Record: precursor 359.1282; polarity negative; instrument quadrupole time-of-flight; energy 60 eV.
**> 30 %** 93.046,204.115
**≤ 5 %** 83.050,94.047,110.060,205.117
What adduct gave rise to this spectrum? [M+Cl]-
What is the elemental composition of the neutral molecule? C18H20N4O2
Annotate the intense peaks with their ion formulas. 204.115 C11H14N3O-; 110.060 C6H8NO-; 93.046 C5H5N2-; 83.050 C5H7O-
Inferred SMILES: O=C(Nc1cccnc1)C1CCCN(C(=O)Nc2ccccc2)C1
